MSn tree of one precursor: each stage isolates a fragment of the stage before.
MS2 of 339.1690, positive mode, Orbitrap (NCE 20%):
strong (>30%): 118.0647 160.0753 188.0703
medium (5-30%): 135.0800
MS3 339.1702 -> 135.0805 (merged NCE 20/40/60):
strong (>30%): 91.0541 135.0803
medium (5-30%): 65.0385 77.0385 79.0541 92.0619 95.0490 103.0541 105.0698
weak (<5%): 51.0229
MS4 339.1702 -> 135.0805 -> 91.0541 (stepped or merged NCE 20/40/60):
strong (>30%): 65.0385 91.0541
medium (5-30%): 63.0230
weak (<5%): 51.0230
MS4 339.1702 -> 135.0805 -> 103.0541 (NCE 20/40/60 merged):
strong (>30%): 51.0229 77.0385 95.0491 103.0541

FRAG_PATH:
C20H23N2O3+ -(C11H12N2O2)-> C9H11O+ -(C2H4O)-> C7H7+
C20H23N2O3+ -(C11H12N2O2)-> C9H11O+ -(CH4O)-> C8H7+
Q: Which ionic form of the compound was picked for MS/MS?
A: [M+H]+
Q: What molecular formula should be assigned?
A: C20H22N2O3
Q: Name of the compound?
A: (2S)-1-acetyl-N-[(3-methoxy-5-methylphenyl)methyl]-2,3-dihydro-1H-indole-2-carboxamide
Q: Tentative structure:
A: COc1cc(C)cc(CNC(=O)C2Cc3ccccc3N2C(C)=O)c1
